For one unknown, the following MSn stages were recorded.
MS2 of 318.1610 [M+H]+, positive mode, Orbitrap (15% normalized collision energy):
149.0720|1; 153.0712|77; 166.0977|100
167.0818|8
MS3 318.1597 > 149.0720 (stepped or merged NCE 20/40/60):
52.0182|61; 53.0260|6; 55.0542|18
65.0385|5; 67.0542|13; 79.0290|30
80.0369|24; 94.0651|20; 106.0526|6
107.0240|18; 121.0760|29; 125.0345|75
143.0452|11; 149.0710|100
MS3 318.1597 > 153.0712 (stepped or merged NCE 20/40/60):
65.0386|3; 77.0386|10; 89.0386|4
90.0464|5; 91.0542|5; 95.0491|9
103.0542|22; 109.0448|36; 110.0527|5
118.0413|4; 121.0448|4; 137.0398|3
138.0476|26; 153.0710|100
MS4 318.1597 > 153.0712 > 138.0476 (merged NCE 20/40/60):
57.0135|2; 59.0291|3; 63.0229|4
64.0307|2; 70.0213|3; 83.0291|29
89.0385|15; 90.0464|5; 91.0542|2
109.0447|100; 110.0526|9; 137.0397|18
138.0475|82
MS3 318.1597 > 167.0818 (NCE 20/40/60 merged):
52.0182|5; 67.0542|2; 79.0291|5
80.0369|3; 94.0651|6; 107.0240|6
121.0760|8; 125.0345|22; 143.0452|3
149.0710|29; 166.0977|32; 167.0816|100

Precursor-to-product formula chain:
C17H21FN3O2+ -(C8H11N3O)-> C9H10FO+ -(CH3)-> C8H7FO+
- Which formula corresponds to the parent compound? C17H20FN3O2
- In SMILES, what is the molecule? COc1ccc(C(C)NC(=O)c2cn3c(n2)CCCC3)cc1F
